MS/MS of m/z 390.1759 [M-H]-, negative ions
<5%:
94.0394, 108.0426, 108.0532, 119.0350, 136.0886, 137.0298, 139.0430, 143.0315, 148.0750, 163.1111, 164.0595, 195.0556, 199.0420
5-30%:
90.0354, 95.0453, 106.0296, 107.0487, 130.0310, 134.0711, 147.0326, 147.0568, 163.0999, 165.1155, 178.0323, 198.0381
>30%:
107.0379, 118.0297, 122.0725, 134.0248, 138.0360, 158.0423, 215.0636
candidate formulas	C19H23F2N5O2 (+3.1 ppm), C18H33NO4S2 (-4.9 ppm), C14H24ClF2N9 (+5.2 ppm), C19H21N9O (-9.5 ppm); 80 CHNOPSFCl formulas within 10 ppm
formula	C19H23F2N5O2
precursor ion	C19H22F2N5O2-
smiles	O=C(CN1CCCC(c2nncn2C2CC2)C1)Nc1ccc(OC(F)F)cc1
name	2-[3-(4-cyclopropyl-4H-1,2,4-triazol-3-yl)piperidin-1-yl]-N-[4-(difluoromethoxy)phenyl]acetamide
instrument	Bruker timsTOF Pro 2
collision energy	60 eV
ccs	204.1
